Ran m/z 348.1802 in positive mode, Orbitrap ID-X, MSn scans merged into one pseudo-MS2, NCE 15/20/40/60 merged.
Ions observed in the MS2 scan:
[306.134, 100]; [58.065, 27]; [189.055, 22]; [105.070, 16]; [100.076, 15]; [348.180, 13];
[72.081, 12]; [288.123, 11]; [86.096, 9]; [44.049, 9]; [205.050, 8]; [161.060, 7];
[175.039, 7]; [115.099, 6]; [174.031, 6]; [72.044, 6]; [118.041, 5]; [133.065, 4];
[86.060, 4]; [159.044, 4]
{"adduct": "[M+H]+", "neutral_mass": "347.1733", "candidate_formulas": "C19H25NO5 (-1.0 ppm), C12H25N7O3S (-3.0 ppm), C12H22FN7O4 (+3.4 ppm); 21 CHNOPSFCl formulas within 5 ppm", "formula": "C19H25NO5", "smiles": "N(CC)(CC)C(=O)COc1ccc2oc(C)c(C(=O)OC(C)C)c2c1"}
